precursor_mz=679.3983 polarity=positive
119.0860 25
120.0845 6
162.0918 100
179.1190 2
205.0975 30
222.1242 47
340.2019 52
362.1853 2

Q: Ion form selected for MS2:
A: [2M+H]+
Q: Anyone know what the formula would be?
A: C20H25N3O2
Q: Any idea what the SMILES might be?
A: CC(=O)Nc1cccc(C(C)NC(=O)NC(C)c2ccccc2C)c1
Q: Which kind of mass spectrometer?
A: Bruker timsTOF Pro 2
Q: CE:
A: 20/40/60 eV combined
Q: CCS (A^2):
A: 255.6
